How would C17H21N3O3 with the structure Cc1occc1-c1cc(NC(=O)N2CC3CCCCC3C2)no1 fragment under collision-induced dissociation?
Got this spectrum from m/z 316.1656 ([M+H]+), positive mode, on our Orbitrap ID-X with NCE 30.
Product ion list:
strong (>30%): 152.107 [C9H14NO+] 109.101 [C8H13+] 109.028
medium (5-30%): 316.166 [C17H22N3O3+] 191.045 [C9H7N2O3+] 135.080 [C9H11O+] 126.128 [C8H16N+] 67.054 [C5H7+]
